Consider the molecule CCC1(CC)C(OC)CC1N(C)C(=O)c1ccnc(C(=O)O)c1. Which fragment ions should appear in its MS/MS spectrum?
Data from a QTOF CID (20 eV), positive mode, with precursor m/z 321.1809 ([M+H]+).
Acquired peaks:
* 99.0792;0.03
* 109.1008;0.04
* 133.0781;0.03
* 149.0733;0.07
* 150.0917;0.03
* 161.0702;0.05
* 161.0790;0.03
* 166.1247;0.03
* 167.0843;0.03
* 177.0671;0.03
* 179.0812;0.65
* 181.0617;0.05
* 186.0946;0.03
* 193.0602;0.07
* 193.0637;0.08
* 207.0765;0.32
* 271.1438;0.03
* 303.1713;0.07
* 304.1742;0.10
* 321.1812;1.00
CCS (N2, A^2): 181.4
